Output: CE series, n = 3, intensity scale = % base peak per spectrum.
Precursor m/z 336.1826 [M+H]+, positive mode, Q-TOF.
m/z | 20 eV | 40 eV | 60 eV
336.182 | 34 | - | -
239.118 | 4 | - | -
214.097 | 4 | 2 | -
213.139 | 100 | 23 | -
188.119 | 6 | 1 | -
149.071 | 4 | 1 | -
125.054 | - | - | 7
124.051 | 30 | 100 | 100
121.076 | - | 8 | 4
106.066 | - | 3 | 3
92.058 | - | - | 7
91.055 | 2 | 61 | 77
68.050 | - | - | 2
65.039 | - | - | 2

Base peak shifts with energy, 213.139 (C14H17N2+) first, then 124.051 (C5H6N3O+) at the top of the ramp.
MS2 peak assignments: 213.139 C14H17N2+, 124.051 C5H6N3O+, 91.055 C7H7+. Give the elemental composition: C19H21N5O. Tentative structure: Cc1cccc(CN(Cc2ccccc2)C(=O)c2cnn(C)c2N)n1.
